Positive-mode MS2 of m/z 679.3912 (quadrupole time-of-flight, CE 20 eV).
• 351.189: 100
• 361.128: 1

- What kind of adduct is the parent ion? [2M+Na]+
- Formula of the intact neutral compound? C17H24N6O
- Unsaturation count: 9
